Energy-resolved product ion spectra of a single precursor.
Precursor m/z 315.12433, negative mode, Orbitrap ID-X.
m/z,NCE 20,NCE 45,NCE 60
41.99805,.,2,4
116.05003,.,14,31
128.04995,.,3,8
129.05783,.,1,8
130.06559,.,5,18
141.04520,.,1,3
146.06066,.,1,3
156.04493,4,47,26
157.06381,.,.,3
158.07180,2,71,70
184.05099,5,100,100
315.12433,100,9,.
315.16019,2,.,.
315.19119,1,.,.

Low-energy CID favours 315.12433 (C19H15N4O-), whereas high-energy CID favours 184.05099 (C10H6N3O-).
1. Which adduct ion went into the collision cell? [M-H]-
2. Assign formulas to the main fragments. 184.05099 C10H6N3O-, 158.07180 C9H8N3-, 156.04493 C10H6NO-, 130.06559 C9H8N-, 116.05003 C8H6N-
3. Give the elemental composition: C19H16N4O
4. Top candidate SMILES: O=C(Cn1ccc2ccccc21)Nc1ccc(-c2ccn[nH]2)cc1
